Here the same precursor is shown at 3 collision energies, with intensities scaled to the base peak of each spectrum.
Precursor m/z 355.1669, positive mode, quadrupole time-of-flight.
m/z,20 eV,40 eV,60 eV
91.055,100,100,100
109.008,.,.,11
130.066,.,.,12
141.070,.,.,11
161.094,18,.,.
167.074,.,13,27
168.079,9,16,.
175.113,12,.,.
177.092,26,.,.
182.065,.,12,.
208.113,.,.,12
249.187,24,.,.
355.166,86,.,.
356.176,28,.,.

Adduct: [M+H-2H2O]+
Formula: C21H22N6O2
Smiles: C1(C(=O)NCc2ccc(-c3nnn[nH]3)cc2)CCCCN1C(=O)c1ccccc1
